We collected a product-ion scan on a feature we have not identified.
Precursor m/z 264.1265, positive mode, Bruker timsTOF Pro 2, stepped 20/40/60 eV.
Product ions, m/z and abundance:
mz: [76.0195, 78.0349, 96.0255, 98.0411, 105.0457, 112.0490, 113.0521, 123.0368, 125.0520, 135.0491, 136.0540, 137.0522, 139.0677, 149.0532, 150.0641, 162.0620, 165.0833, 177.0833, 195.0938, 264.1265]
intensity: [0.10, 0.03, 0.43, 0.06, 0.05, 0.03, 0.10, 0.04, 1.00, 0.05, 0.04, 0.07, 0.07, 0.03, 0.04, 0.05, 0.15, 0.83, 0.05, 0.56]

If [M+H]+ is correct, the neutral compound is 264.1265 - 1.0073 = 263.1192 Da.
Formula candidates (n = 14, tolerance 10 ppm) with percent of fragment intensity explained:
C9H15F2N5O2 -0.6 ppm, 88%
C12H14FN5O +3.7 ppm, 95%
C9H18FN5OS -9.1 ppm, 85%
Looks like C12H14FN5O is the answer: fragments fit, +3.7 ppm, RDBE 8.
Assigned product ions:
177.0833 C10H10FN2+, loss of C2H5N3O
165.0833 C9H10FN2+, loss of C3H5N3O
125.0520 C6H6FN2+, loss of C6H9N3O
113.0521 C5H6FN2+, loss of C7H9N3O
96.0255 C5H3FN+, loss of C7H12N4O
Fragments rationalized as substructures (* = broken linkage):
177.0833 *CC1(*)CCN(c2ncccc2F)C1
165.0833 *C1(*)CCN(c2ncccc2F)C1
113.0521 *N(*)c1ncccc1F
96.0255 *c1ncccc1F
Solution: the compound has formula C12H14FN5O and SMILES OC1(Cn2ccnn2)CCN(c2ncccc2F)C1.
Closely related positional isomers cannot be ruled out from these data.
